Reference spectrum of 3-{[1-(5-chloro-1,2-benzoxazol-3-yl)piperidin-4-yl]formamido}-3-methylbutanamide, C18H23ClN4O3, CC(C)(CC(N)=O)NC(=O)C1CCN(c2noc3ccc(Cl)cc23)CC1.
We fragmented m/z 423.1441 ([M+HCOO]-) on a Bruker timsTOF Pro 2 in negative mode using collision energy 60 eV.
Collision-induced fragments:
151.9908 100 C7H3ClNO-
167.0012 33 C7H4ClN2O-
165.9930 10
116.0139 6 C7H2NO-
126.9948 2
Collision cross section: 205.1
